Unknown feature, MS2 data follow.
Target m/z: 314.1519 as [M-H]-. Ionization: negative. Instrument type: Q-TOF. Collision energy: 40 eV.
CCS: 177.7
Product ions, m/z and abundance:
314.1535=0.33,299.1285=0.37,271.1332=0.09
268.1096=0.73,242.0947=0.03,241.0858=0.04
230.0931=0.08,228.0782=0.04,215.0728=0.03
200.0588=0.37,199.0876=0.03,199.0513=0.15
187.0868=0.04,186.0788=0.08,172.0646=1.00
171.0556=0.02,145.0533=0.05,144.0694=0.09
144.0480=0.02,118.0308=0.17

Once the [M-H]- adduct is accounted for, M = 314.1519 + 1.0073 = 315.1592 Da.
There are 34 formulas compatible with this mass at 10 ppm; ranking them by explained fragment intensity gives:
C17H21N3O3 +2.8 ppm, 99%
C15H26NO4P -2.4 ppm, 98%
C13H25F3NO2P +5.3 ppm, 97%
C10H18FN9O2 +7.7 ppm, 97%
C12H22ClN7O +5.5 ppm, 94%
Fragment-based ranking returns C17H21N3O3; error = +2.8 ppm, RDBE = 9.
Breaking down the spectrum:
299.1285 C16H17N3O3-, loss of a methyl radical (CH3)
268.1096 C15H14N3O2-, loss of C2H6O
200.0588 C11H8N2O2-, loss of C6H12NO
199.0513 C11H7N2O2-, loss of C6H13NO
186.0788 C11H10N2O-, loss of C6H10NO2
172.0646 C10H8N2O-, loss of C7H12NO2
144.0694 C9H8N2-, loss of C8H12NO3
Q: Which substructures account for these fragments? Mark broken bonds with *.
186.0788 *c1nc(-c2cccc(OC)c2)[nH]c1C
Record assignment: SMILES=COc1cccc(-c2nc(C(=O)N3CCC(CO)C3)c(C)[nH]2)c1; formula=C17H21N3O3
